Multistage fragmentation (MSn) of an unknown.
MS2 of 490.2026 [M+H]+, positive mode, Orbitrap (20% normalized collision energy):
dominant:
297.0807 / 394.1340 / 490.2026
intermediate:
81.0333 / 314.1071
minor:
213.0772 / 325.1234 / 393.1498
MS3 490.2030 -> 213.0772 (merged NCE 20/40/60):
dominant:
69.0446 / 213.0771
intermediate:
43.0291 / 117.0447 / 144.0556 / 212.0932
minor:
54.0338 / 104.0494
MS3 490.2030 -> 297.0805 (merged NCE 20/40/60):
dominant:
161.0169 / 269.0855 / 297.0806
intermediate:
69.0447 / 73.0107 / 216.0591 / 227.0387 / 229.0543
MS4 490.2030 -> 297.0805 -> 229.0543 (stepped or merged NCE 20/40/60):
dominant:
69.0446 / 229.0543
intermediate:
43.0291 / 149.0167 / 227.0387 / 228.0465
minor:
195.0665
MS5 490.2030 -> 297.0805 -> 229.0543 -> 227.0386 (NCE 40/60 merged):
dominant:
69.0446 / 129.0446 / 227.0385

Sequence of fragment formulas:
C25H28N7O2S+ -(C10H15N3O)-> C15H13N4OS+ -(C4H4O)-> C11H9N4S+ -(H2)-> C11H7N4S+
Deduce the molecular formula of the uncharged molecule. C25H27N7O2S
Top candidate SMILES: CCC(Sc1nc2ccccc2c2nc(CCn3nc(C)cc3C)nn12)C(=O)NCc1ccco1
